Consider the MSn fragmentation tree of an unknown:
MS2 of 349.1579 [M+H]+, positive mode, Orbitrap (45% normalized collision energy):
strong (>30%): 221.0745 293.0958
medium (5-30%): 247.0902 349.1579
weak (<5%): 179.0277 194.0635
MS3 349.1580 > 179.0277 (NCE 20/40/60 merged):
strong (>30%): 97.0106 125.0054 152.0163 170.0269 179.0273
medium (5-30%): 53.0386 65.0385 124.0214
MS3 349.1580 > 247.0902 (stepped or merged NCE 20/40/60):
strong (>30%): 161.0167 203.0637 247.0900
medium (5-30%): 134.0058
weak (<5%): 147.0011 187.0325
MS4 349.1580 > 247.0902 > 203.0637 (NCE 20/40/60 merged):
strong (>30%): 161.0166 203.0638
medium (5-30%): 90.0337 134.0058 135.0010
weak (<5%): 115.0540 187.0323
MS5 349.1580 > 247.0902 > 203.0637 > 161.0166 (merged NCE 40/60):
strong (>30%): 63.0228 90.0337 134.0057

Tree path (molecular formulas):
C18H25N2O3S+ -(C10H18O2)-> C8H7N2OS+
C18H25N2O3S+ -(C5H10O2)-> C13H15N2OS+ -(C2H4O)-> C11H11N2S+ -(C3H6)-> C8H5N2S+
- State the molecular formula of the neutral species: C18H24N2O3S
- Enter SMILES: CCCCOC(=O)C(C)n1cnc2sc3c(c2c1=O)CCC(C)C3
